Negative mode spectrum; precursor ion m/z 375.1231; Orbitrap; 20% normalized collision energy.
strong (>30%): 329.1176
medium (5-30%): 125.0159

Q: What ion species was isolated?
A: [M+HCOO]-
Q: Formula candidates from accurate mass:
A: C14H22N2O5S (-0.1 ppm), C17H19ClN4O (+0.5 ppm), C12H19ClF4N4 (+4.4 ppm); 29 CHNOPSFCl formulas within 5 ppm
Q: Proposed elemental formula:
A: C17H19ClN4O
Q: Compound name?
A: 2-(4-CHLOROPHENYL)-N-[2-(PIPERIDIN-1-YL)PYRIMIDIN-5-YL]ACETAMIDE
Q: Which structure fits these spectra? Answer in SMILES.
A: O=C(Cc1ccc(Cl)cc1)Nc1cnc(N2CCCCC2)nc1
